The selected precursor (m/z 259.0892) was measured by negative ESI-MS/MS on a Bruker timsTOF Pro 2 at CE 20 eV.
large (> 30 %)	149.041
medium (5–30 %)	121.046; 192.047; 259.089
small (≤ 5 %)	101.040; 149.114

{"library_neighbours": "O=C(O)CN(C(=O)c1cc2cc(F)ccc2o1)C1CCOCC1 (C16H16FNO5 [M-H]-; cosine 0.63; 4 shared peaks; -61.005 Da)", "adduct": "[M-H]-", "candidate_formulas": "C6H15ClF2N6O (+0.3 ppm), C14H13FN2O2 (+1.4 ppm), C14H16N2OS (-7.1 ppm), C8H15F3N2O4 (-7.4 ppm), C6H18ClFN6S (-8.2 ppm); 23 CHNOPSFCl formulas within 10 ppm", "formula": "C14H13FN2O2", "fragments": "192.047 C10H7FNO2-, 149.041 C9H6FO-, 121.046 C8H6F-", "smiles": "CC(C#N)CNC(=O)C1=Cc2cc(F)ccc2OC1"}
